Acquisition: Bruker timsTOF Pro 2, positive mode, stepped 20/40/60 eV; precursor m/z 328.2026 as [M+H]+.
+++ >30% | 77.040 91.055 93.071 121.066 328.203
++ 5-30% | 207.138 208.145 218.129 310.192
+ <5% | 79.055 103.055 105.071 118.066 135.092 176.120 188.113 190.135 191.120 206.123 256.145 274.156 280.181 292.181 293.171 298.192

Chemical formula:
C19H25N3O2
Please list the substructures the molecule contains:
alcohol; secondary amine; benzene ring; pyrazole
Structure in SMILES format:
OCc1ccc(CNC2CCOC2c2cnn(CC3CC3)c2)cc1
Assigned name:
[4-({[(2R,3S)-2-[1-(cyclopropylmethyl)-1H-pyrazol-4-yl]oxolan-3-yl]amino}methyl)phenyl]methanol
